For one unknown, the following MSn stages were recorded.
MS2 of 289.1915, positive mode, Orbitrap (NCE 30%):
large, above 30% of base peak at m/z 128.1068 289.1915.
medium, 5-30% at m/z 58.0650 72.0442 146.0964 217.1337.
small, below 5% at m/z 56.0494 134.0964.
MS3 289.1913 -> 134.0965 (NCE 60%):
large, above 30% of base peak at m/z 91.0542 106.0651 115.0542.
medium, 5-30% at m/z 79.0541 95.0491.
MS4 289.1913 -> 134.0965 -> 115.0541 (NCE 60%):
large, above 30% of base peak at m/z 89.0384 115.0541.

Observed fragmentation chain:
C17H25N2O2+ -(C8H13NO2)-> C9H12N+ -(H5N)-> C9H7+
How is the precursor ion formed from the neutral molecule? [M+H]+. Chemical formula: C17H24N2O2. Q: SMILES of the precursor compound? CC1(C)COCCN1CC(=O)Nc1ccc2c(c1)CCC2.
